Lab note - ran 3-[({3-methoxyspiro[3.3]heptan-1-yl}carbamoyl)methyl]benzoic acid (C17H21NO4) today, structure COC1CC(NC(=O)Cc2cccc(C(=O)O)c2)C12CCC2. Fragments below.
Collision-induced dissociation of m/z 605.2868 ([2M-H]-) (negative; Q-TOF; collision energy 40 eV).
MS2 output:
peaks <- data.frame(mz = c(91.0554, 135.0451, 258.1499, 302.1397),
  intensity = c(0.04, 0.05, 0.09, 1.00),
  ann = c("C7H7-", "C8H7O2-", "C16H20NO2-", "C17H20NO4-"))
CCS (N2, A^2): 242.2
